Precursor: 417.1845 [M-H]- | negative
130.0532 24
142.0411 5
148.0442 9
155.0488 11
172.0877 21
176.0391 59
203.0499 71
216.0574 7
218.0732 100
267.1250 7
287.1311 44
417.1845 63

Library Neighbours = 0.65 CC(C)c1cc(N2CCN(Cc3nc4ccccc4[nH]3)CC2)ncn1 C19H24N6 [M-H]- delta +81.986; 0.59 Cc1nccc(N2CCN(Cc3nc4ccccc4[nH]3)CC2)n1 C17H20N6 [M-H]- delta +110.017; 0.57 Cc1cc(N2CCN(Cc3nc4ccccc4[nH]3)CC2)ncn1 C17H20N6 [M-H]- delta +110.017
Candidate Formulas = C23H23FN6O (+0.1 ppm), C12H28F2N8O4S (-1.1 ppm), C14H32ClFN6O3S (-2.7 ppm), C16H36Cl2N4O2S (-4.4 ppm); 67 CHNOPSFCl formulas within 5 ppm
Formula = C23H23FN6O
Fragments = 287.1311 C15H16FN4O-, 218.0732 C11H9FN3O-, 172.0877 C10H10N3-
Smiles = COc1ccc(-c2ncnc(N3CCN(Cc4nc5ccccc5[nH]4)CC3)c2F)cc1
Instrument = Orbitrap ID-X, MSn scans merged into one pseudo-MS2
Collision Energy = merged NCE 20/40/45/60
